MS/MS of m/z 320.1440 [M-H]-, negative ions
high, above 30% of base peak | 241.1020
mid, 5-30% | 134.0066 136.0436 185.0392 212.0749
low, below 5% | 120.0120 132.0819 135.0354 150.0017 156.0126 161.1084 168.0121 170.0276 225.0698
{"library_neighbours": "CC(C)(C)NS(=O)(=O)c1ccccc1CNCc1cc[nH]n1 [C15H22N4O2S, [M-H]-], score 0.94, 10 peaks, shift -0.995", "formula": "C16H23N3O2S", "precursor_ion": "C16H22N3O2S-", "fragments": "241.1020 C11H17N2O2S-; 212.0749 C10H14NO2S-; 185.0392 C7H9N2O2S-; 136.0436 C4H10NO2S-; 134.0066 C7H4NS-", "smiles": "CC(C)(C)NS(=O)(=O)c1ccccc1CNCc1ccc[nH]1", "instrument": "Bruker timsTOF Pro 2", "collision_energy": "40 eV", "ccs": "180.9"}
